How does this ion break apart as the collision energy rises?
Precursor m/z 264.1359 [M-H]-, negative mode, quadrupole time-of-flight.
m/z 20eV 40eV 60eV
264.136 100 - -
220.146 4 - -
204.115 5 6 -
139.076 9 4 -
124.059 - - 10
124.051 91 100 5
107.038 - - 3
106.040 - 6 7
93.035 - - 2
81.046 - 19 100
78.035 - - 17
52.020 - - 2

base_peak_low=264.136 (C13H18N3O3-); base_peak_high=81.046 (C4H5N2-)
FRAGMENTS: 124.051 C5H6N3O-; 81.046 C4H5N2-
FORMULA: C13H19N3O3
SMILES: Cc1cc(C(=O)NC2(CC(=O)O)CCCCC2)n[nH]1
